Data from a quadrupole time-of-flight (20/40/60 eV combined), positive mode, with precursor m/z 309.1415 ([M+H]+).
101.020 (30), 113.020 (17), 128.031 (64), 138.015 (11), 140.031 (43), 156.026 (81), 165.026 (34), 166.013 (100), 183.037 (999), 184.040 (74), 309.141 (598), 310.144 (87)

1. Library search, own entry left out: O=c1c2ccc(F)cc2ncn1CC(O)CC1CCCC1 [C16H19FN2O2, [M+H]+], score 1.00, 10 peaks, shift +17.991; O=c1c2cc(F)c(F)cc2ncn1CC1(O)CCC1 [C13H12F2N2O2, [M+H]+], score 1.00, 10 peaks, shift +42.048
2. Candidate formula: C16H18F2N2O2
3. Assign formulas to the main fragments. 183.037 C8H5F2N2O+, 165.026 C8H3F2N2+
4. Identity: 3-(3-cyclopentyl-2-hydroxypropyl)-6,7-difluoro-3,4-dihydroquinazolin-4-one
5. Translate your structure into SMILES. n1cn(CC(O)CC2CCCC2)c(=O)c2cc(F)c(F)cc12
